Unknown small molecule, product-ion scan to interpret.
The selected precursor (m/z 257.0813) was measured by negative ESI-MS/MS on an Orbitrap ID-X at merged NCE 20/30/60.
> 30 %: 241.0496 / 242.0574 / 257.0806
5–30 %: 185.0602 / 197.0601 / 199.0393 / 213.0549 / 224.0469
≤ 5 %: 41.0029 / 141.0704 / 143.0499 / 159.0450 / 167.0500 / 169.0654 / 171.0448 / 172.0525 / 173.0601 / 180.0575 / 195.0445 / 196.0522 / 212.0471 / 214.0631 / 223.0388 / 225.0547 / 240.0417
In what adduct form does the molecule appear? [M-H]-. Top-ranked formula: C15H14O4. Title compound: Isorhapontigenin. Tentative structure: COc1cc(C=Cc2cc(O)cc(O)c2)ccc1O. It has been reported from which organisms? Picea glauca, Gnetum parvifolium and 16 more.
